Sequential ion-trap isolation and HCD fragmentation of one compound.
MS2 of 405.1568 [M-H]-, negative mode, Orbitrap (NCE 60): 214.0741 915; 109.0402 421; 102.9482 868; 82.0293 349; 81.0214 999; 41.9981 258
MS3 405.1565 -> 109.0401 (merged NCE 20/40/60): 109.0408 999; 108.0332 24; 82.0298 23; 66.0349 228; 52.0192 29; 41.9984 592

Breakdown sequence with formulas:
C22H21N4O4- -(C17H16N2O3)-> C5H5N2O-
FORMULA: C22H22N4O4
SMILES: COc1ccccc1CNC(=O)Cn1nc(C(=O)Nc2ccc(C)cc2)ccc1=O
